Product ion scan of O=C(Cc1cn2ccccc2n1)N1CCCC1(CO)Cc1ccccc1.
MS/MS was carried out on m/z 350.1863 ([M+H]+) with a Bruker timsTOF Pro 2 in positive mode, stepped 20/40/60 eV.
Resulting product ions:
m/z (Th),RelativeIntensity
350.187,334
332.176,522
177.067,387
174.129,670
159.056,211
131.061,999
129.070,89
105.045,170
91.054,426
83.073,42
82.065,72
78.034,42
CCS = 184.8
